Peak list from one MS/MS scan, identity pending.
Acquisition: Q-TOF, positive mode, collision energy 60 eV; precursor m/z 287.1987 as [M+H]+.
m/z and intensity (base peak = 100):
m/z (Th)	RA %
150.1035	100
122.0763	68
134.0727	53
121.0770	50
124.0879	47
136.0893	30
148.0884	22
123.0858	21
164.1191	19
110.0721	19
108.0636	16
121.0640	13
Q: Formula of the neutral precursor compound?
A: C15H22N6
Q: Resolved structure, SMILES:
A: CCc1nc(C)cc(N2CCC(c3nncn3C)CC2)n1
